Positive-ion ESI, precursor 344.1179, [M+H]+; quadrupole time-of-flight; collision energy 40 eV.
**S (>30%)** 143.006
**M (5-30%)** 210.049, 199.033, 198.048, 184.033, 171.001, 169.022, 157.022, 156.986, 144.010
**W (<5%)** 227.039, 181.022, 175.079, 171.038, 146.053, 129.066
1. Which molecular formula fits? C15H19ClFN3O3
2. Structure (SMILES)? CCNC(=O)NC(=O)CNC1CCOC1c1ccc(Cl)c(F)c1
